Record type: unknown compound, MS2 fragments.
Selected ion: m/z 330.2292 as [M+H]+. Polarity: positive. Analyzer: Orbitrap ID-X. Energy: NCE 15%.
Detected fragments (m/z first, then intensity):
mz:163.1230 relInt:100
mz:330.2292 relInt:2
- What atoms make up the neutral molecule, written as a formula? C18H27N5O
- What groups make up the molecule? tertiary amine; piperidine; pyrazole
- Which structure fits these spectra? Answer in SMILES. Cc1noc(C2CCN(Cc3cn(C)nc3C3CCCC3)CC2)n1
